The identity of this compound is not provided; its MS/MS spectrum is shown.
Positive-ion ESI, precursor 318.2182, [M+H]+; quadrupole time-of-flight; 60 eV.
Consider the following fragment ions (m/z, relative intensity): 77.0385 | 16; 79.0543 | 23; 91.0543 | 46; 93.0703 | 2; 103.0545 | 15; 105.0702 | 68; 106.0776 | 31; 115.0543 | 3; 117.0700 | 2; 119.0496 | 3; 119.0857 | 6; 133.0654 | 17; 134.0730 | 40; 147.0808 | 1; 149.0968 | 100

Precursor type [M+H]+; M(neutral) = 318.2182 - 1.0073 = 317.2109 Da.
12 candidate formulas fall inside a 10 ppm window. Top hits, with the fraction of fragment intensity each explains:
C18H27N3O2 +1.9 ppm, 100%
C13H28ClN7 +4.6 ppm, 58%
C11H24FN9O +6.7 ppm, 89%
On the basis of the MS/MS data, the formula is C18H27N3O2 (+1.9 ppm; 7 rings and double bonds).
Major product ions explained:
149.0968 C10H13O+, loss of C8H15N3O
134.0730 C7H8N3+, loss of C11H20O2
106.0776 C8H10+, loss of C10H18N3O2
105.0702 C8H9+, loss of C10H19N3O2
91.0543 C7H7+, loss of C11H21N3O2; benzyl/tropylium
Here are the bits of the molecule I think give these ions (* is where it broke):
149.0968 *Cc1cc(C)c(OC)c(C)c1
106.0776 *c1cc(C)c(*)c(C)c1
105.0702 *c1cc(C)c(*)c(C)c1
The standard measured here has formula C18H27N3O2 and structure C(c1cc(C)c(OC)c(C)c1)N1CCCC(N2CCNC2=O)C1.
